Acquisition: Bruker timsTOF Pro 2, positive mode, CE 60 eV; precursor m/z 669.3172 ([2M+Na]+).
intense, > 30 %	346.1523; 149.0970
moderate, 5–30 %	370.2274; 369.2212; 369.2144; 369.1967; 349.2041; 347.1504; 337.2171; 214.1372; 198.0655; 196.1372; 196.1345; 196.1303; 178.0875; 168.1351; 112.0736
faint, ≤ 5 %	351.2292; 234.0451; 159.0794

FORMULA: C19H21N3O2
RDBE: 11
SMILES: COc1ccc(C(C)NC(=O)Cn2cc3ccccc3n2)cc1C
